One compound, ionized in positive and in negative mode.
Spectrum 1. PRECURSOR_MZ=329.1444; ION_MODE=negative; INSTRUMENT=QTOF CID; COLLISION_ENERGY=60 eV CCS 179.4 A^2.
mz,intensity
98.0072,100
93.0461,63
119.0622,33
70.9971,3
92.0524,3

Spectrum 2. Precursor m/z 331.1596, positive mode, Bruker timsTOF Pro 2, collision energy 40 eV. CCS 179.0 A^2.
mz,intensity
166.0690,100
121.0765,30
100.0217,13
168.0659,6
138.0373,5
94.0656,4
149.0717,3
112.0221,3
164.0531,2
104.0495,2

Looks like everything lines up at 330.1517 from 329.1444 as [M-H]-; 330.1523 from 331.1596 as [M+H]+ neutral.
Formula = C17H22N4OS
Fragments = from the [M-H]- precursor, 119.0622 C7H7N2-; 98.0072 C4H4NS-; 93.0461 C5H5N2-
Smiles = Cc1csc(C2(NC(=O)C3CCc4[nH]cnc4C3)CCCC2)n1
Name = N-[1-(4-methyl-1,3-thiazol-2-yl)cyclopentyl]-4,5,6,7-tetrahydro-1H-1,3-benzodiazole-5-carboxamide
